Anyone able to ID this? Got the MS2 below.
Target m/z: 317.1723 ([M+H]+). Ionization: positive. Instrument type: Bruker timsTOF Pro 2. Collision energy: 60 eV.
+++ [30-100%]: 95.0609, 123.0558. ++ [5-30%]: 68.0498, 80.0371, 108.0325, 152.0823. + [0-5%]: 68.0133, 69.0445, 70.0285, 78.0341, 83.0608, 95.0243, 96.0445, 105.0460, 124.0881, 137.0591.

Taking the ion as [M+H]+, the neutral mass is 317.1723 - 1.0073 = 316.1650 Da.
Taking C15H20N6O2 from the 31 candidates at 10 ppm (+0.8 ppm error, RDBE 9).
Fragment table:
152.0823 C7H10N3O+, loss of C8H11N3O
123.0558 C6H7N2O+, loss of C9H14N4O
96.0445 C5H6NO+, loss of C10H15N5O
95.0609 C5H7N2+, loss of C10H14N4O2
83.0608 C4H7N2+, loss of C11H14N4O2
80.0371 C4H4N2+, loss of C11H17N4O2
78.0341 C5H4N+, loss of C10H17N5O2
68.0498 C4H6N+, loss of C11H15N5O2
68.0133 C3H2NO+, loss of C12H19N5O
Solution: 2-[4-(5-ethyl-1H-pyrazole-4-carbonyl)piperazin-1-yl]-4-methoxypyrimidine (C15H20N6O2), SMILES CCc1[nH]ncc1C(=O)N1CCN(c2nccc(OC)n2)CC1.
